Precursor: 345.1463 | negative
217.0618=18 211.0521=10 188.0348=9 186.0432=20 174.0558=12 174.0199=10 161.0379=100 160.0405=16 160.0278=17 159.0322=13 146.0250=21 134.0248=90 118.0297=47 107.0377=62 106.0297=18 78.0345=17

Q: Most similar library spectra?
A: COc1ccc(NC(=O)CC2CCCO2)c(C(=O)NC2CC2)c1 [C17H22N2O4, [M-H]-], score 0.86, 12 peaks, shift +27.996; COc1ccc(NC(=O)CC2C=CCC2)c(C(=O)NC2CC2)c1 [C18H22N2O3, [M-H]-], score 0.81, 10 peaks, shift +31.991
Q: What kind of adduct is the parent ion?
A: [M-H]-
Q: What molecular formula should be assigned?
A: C18H22N2O5
Q: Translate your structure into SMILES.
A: COC(=O)C1CC(C(=O)Nc2ccc(OC)cc2C(=O)NC2CC2)C1
Q: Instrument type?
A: Bruker timsTOF Pro 2
Q: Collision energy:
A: 60 eV
Q: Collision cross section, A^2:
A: 191.2
